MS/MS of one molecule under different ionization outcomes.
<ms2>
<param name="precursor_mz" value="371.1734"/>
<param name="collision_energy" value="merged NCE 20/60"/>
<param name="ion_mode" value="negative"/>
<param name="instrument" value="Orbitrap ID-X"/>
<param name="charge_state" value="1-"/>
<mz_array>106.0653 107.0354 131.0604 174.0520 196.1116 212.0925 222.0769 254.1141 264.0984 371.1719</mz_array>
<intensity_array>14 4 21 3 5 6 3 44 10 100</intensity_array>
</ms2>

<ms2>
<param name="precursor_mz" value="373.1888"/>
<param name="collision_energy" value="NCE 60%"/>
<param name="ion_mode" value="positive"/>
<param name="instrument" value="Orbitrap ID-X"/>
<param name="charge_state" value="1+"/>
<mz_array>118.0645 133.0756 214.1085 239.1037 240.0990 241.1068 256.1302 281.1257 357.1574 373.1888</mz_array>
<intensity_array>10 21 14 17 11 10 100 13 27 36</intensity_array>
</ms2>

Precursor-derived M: 372.1807 from 371.1734 as [M-H]-; 372.1815 from 373.1888 as [M+H]+.
formula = C20H20N8
fragments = from the [M-H]- precursor, 264.0984 C13H10N7-, 254.1141 C12H12N7-, 174.0520 C6H4N7-, 106.0653 C7H8N-
smiles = Cc1ccc(Nc2nc3c(N)nnc(N)c3nc2Nc2ccc(C)cc2)cc1
name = GNF-Pf-285
